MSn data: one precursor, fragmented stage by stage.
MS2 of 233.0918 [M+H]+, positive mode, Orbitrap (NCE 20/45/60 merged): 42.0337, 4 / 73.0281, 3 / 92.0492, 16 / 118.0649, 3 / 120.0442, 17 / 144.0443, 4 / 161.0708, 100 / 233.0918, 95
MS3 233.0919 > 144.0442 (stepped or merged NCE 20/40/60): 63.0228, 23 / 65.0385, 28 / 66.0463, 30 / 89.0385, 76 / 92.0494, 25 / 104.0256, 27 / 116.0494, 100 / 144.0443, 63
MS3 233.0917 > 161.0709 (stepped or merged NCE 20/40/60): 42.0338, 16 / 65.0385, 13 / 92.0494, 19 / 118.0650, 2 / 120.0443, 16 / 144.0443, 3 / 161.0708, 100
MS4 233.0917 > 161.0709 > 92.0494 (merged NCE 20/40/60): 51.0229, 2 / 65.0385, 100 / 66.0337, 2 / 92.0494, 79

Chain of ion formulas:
C12H13N2O3+ -(C3H7NO2)-> C9H6NO+
C12H13N2O3+ -(C3H4O2)-> C9H9N2O+
formula: C12H12N2O3
smiles: n1c(C)n(CCC(=O)O)c(=O)c2ccccc12
name: 3-(2-METHYL-4-OXO-4H-QUINAZOLIN-3-YL)-PROPIONIC ACID
